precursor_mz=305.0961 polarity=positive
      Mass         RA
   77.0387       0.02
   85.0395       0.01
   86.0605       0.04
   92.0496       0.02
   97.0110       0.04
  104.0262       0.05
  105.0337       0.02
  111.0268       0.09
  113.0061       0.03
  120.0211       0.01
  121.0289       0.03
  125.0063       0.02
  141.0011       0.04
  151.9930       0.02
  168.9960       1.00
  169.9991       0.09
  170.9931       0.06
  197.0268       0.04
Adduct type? [M+H]+. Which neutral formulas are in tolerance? C15H16N2O3S (+2.2 ppm), C11H20F3O2PS (+4.8 ppm), C7H12F4N6O3 (-6.2 ppm), C8H16F3N4O3P (-7.9 ppm), C12H20N2O3S2 (-8.9 ppm); 59 CHNOPSFCl formulas within 10 ppm. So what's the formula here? C15H16N2O3S. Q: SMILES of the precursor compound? CCS(=O)(=O)c1ccccc1C(=O)Nc1cccc(C)n1. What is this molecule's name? 2-(ethanesulfonyl)-N-(6-methylpyridin-2-yl)benzamide. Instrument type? Bruker timsTOF Pro 2. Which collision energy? 40 eV. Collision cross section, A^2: 164.7.
